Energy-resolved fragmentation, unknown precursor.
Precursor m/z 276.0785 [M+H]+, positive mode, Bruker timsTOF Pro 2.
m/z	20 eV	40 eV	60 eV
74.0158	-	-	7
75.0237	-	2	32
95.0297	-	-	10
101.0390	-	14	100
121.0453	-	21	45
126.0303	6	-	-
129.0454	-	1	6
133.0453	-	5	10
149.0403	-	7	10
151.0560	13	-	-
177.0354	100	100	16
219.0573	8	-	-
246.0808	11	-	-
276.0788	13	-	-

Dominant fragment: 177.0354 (C10H6FO2+) at low energy, 101.0390 (C8H5+) at high energy.
1. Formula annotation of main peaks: 177.0354 C10H6FO2+, 151.0560 C9H8FO+, 149.0403 C9H6FO+, 121.0453 C8H6F+, 101.0390 C8H5+
2. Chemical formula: C13H10FN3O3
3. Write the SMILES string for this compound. Cc1nonc1NC(=O)c1oc2ccc(F)cc2c1C
4. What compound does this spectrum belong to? 5-fluoro-3-methyl-N-(4-methyl-1,2,5-oxadiazol-3-yl)-1-benzofuran-2-carboxamide
